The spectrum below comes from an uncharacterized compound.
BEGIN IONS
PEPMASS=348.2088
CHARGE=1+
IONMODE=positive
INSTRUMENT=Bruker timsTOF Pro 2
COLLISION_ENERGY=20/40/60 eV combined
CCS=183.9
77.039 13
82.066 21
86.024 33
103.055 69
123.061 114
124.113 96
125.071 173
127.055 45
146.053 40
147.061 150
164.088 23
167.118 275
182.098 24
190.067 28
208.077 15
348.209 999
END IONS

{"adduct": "[M+H]+", "neutral_mass": "347.2009", "precursor_ion": "C19H27FN3O2+", "fragments": "167.118 C9H15N2O+; 147.061 C10H8F+; 125.071 C6H9N2O+; 124.113 C8H14N+; 123.061 C8H8F+", "formula": "C19H26FN3O2", "rdbe": "8", "groups": "alcohol, tertiary amine, urea, benzene ring, pyrrolidine, aryl fluoride", "smiles": "CC1CC(NC(=O)N2CC(O)CC2c2cccc(F)c2)CN1C1CC1"}
